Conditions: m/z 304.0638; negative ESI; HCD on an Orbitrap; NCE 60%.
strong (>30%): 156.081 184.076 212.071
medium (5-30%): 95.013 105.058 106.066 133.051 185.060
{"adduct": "[M-H]-", "formula": "C15H15NO4S", "smiles": "Cc1cccc(NS(=O)(=O)c2ccc3c(c2)OCCO3)c1"}
